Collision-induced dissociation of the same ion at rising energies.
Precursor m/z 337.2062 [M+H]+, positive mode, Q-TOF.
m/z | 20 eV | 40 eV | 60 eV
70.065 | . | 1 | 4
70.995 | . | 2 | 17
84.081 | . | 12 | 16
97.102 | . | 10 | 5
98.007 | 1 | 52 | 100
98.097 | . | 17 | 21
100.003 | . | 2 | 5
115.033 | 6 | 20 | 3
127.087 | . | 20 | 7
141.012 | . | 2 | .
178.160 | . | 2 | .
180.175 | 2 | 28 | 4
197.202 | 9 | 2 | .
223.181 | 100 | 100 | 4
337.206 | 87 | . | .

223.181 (C13H23N2O+) is most intense at low collision energy but is overtaken by 98.007 (C4H4NS+) at high collision energy.
FORMULA	C17H28N4OS
SMILES	O=C(NCc1cscn1)NC1CCN(CC2CCCCC2)CC1
